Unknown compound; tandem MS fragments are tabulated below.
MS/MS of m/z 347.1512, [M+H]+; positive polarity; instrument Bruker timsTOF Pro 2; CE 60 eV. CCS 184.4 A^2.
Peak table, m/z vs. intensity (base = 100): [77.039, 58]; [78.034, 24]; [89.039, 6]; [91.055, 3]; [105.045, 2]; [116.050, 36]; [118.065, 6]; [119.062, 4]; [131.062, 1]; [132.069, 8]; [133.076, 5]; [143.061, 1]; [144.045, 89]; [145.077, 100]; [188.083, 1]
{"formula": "C20H18N4O2", "groups": "amide; benzene ring; pyridine; imidazole", "smiles": "Cc1onc(-c2ccccc2)c1C(=O)NCCc1cn2ccccc2n1"}
